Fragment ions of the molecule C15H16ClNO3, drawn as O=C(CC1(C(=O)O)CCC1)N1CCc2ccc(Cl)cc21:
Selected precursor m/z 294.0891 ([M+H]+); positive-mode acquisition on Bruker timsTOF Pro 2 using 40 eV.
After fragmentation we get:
- above 30% of base peak: 162.011 180.022
- 5-30%: 117.058 145.053 152.027 206.074 248.085
- below 5%: 119.073 154.042 178.042
